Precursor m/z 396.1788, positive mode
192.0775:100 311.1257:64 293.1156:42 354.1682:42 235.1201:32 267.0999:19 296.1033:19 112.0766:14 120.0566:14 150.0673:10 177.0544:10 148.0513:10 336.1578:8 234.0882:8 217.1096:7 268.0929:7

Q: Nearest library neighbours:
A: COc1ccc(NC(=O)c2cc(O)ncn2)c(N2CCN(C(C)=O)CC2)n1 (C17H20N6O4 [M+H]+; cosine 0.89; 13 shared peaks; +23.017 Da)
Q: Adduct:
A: [M+H]+
Q: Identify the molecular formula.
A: C19H21N7O3
Q: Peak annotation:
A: 354.1682 C17H20N7O2+; 311.1257 C15H15N6O2+; 293.1156 C15H13N6O+; 235.1201 C11H15N4O2+; 192.0775 C9H10N3O2+
Q: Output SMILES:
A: COc1ccc(NC(=O)c2ccnc3ccnn23)c(N2CCN(C(C)=O)CC2)n1
Q: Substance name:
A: N-[2-(4-acetylpiperazin-1-yl)-6-methoxypyridin-3-yl]pyrazolo[1,5-a]pyrimidine-7-carboxamide
Q: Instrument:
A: Bruker timsTOF Pro 2
Q: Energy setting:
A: 40 eV
Q: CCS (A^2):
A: 195.5
